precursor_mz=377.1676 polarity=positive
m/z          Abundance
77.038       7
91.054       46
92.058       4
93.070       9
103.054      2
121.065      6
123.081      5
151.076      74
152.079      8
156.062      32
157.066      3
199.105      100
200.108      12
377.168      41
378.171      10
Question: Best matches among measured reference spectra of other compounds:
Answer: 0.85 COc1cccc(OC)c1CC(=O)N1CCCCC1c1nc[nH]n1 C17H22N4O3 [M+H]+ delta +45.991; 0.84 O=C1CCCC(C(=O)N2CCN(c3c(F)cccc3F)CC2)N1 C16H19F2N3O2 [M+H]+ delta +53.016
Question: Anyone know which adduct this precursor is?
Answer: [M+H]+
Question: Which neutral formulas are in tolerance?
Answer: C21H26FO3P (-0.1 ppm), C20H22F2N2O3 (+1.3 ppm), C12H26F2N4O5S (+3.0 ppm), C16H29N2O4PS (+4.7 ppm), C13H19F3N8O2 (+5.4 ppm); 95 CHNOPSFCl formulas within 10 ppm
Question: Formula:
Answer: C20H22F2N2O3
Question: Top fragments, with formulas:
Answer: 199.105 C10H13F2N2+; 156.062 C8H8F2N+; 123.081 C8H11O+; 121.065 C8H9O+; 93.070 C7H9+; 91.054 C7H7+; 77.038 C6H5+
Question: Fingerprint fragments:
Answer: 91.054 = benzyl/tropylium; 77.038 = phenyl
Question: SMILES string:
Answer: COc1cccc(OC)c1CC(=O)N1CCN(c2c(F)cccc2F)CC1
Question: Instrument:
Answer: Bruker timsTOF Pro 2
Question: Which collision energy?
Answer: stepped 20/40/60 eV
Question: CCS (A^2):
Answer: 184.8
